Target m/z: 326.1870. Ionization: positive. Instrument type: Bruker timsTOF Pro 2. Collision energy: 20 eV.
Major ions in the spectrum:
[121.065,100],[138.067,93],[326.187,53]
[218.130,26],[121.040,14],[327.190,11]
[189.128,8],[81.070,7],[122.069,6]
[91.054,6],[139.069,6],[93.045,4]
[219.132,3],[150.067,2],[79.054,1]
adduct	[M+H]+
neutral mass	325.1790
precursor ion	C19H24N3O2+
fragments	218.130 C12H16N3O+; 189.128 C13H17O+; 138.067 C6H8N3O+; 121.065 C8H9O+; 121.040 C6H5N2O+; 93.045 C5H5N2+; 91.054 C7H7+; 81.070 C6H9+
formula	C19H23N3O2
rdbe	10
groups	amide, methoxy, benzene ring
smiles	COc1ccccc1C1(CNC(=O)c2cnc(C)cn2)CCCC1
